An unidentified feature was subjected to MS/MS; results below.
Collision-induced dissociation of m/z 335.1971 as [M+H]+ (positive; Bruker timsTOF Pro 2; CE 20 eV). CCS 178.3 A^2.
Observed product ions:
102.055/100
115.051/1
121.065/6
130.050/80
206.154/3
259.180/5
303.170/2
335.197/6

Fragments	259.180 C16H23N2O+; 130.050 C5H8NO3+; 121.065 C8H9O+; 102.055 C4H8NO2+
Formula	C18H26N2O4
Groups	amide; methoxy; carbamate; benzene ring
Smiles	COC(=O)N(C)CC(=O)N1CCCCCC1c1ccc(OC)cc1
